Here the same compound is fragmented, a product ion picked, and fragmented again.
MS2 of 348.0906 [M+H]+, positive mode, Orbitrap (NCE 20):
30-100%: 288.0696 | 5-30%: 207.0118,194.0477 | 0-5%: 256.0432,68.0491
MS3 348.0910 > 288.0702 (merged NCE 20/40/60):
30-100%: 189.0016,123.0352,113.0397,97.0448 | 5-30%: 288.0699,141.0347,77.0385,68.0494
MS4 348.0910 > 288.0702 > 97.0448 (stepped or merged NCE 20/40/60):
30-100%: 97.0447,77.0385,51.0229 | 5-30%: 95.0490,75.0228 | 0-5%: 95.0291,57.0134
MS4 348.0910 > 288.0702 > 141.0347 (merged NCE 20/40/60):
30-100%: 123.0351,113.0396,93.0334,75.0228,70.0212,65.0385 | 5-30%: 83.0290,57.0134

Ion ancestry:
C14H19FNO6S+ -(C2H4O2)-> C12H15FNO4S+ -(C6H9NO4S)-> C6H6F+
Q: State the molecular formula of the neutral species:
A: C14H18FNO6S
Q: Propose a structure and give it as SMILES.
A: N1(S(=O)(=O)c2cc(F)ccc2OC)CC(OC)CC1C(=O)OC
